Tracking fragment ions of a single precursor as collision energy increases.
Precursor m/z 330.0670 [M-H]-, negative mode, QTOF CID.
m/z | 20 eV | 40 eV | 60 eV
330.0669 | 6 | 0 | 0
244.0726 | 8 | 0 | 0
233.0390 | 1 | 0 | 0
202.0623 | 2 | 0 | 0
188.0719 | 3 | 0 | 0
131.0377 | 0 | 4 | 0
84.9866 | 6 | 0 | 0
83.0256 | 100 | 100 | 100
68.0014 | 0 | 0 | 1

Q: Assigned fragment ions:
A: 83.0256 C3H3N2O-
Q: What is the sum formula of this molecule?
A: C14H13N5O3S
Q: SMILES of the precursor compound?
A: o1nc(C(NC(=O)c2cnns2)c2ccccc2OC)nc1C
